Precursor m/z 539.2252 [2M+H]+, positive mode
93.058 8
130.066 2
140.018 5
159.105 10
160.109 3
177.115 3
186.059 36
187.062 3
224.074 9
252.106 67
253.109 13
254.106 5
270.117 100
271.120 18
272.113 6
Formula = C13H19NO3S
Fragments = 270.117 C13H20NO3S+; 252.106 C13H18NO2S+; 186.059 C8H12NO2S+
Smiles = c1cc(NC2CCCC2O)ccc1S(=O)(=O)CC
Instrument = Bruker timsTOF Pro 2
Collision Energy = stepped 20/40/60 eV
Ccs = 226.8
